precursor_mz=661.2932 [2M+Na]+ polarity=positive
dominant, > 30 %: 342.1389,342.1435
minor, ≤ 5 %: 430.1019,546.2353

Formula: C16H21N3O4
Instrument: Bruker timsTOF Pro 2
Energy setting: 20 eV
CCS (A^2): 232.6
